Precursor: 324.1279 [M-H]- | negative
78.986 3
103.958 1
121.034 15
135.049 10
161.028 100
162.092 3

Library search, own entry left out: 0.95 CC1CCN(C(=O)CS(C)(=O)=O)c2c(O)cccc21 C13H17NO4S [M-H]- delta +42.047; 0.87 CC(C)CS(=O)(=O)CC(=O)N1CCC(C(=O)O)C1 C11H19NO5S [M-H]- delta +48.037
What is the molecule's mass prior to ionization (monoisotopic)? 325.1348
Suggest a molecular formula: C16H23NO4S
Identify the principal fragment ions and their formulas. 162.092 C10H12NO-, 161.028 C6H9O3S-, 135.049 C5H11O2S-, 121.034 C4H9O2S-
Elucidated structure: O=C(CS(=O)(=O)CC(C)C)N1CCC(C)c2cccc(O)c21
Instrument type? Bruker timsTOF Pro 2
CE: 20 eV
CCS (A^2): 172.4
